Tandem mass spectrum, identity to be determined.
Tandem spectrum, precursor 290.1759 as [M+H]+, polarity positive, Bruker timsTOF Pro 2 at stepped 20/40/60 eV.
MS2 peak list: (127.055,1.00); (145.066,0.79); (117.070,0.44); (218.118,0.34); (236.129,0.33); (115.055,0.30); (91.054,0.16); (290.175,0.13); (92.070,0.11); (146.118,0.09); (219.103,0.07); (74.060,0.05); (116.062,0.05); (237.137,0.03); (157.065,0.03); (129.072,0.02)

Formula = C17H23NO3
Smiles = O=C(NCC(O)COCC1CC1)C1CC1c1ccccc1
